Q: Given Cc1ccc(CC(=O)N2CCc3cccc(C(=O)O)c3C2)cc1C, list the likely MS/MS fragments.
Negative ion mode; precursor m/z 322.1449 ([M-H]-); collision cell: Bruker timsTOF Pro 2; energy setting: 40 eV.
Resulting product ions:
103.055[12]  116.050[4]  119.086[8]  130.066[24]  132.082[9]  145.066[100]  147.044[6]  147.082[4]
CCS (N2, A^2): 176.9
